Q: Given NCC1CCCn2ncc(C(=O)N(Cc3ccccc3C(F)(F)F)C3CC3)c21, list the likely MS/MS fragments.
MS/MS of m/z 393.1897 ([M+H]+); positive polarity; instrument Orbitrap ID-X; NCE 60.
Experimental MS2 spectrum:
strong (>30%): 150.1027 [C8H12N3+] 159.0417 [C8H6F3+] 122.0713 [C6H8N3+] 178.0977 [C9H12N3O+]
medium (5-30%): 133.0761 [C8H9N2+] 136.0558 160.0870 [C9H10N3+]
weak (<5%): 95.0605 [C5H7N2+]
